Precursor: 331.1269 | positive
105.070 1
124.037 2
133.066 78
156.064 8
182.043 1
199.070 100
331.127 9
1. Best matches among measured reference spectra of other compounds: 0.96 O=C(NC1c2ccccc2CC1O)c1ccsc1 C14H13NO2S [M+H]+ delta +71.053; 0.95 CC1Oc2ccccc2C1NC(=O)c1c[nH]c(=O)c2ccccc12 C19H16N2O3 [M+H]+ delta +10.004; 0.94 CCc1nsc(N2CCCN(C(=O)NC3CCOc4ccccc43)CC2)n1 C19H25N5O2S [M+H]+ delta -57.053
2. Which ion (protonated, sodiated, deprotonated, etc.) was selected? [M+H]+
3. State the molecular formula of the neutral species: C15H17F3N2O3
4. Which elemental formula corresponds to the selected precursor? C15H18F3N2O3+
5. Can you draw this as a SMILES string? COC1(C(F)(F)F)CN(C(=O)NC2CCc3c(O)cccc32)C1
6. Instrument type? Bruker timsTOF Pro 2
7. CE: 20 eV
8. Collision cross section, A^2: 171.5
